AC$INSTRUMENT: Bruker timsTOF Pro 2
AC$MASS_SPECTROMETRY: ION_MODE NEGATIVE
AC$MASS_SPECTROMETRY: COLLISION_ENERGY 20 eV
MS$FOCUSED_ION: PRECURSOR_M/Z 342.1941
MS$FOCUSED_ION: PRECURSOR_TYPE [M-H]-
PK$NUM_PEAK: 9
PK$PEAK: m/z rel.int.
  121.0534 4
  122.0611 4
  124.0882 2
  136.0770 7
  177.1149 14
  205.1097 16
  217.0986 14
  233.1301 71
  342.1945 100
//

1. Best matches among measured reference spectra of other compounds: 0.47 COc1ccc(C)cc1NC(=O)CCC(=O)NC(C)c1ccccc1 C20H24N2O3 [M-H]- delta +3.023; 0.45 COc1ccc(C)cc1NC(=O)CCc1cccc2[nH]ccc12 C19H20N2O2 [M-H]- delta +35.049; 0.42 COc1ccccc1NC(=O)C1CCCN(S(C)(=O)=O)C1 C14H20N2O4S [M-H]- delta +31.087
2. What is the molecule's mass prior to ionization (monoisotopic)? 343.2008
3. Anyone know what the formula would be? C18H25N5O2
4. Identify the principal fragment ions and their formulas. 233.1301 C13H17N2O2-; 217.0986 C12H13N2O2-; 205.1097 C10H13N4O-; 177.1149 C9H13N4-; 136.0770 C8H10NO-
5. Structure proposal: CCc1nc(CN2CCCC2C(=O)Nc2cc(C)ccc2OC)n[nH]1
